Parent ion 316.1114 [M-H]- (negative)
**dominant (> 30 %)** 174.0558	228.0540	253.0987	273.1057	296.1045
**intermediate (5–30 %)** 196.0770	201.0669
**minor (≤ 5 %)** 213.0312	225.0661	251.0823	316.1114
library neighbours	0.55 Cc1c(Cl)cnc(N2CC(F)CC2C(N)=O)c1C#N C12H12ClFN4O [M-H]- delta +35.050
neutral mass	317.1176
formula	C16H16FN3O3
precursor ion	C16H15FN3O3-
smiles	Cn1cc(C(=O)N2CC(F)CC2C(N)=O)c2ccccc2c1=O
instrument	Bruker timsTOF Pro 2
collision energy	20 eV
ccs	179.6
